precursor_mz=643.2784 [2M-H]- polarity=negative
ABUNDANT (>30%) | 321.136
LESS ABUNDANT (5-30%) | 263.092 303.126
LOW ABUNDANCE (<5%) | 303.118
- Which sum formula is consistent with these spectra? C18H18N4O2
- Translate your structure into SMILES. c1cc(C(=O)Nc2cnccc2NC2CC2)cc2c1NC(=O)CC2
- What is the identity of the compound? N-[4-(cyclopropylamino)pyridin-3-yl]-2-oxo-1,2,3,4-tetrahydroquinoline-6-carboxamide
- MS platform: Bruker timsTOF Pro 2
- Energy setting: 20/40/60 eV combined
- CCS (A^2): 267.8
